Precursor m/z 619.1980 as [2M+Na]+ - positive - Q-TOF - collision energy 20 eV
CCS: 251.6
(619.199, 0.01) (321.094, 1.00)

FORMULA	C13H13F3N4O
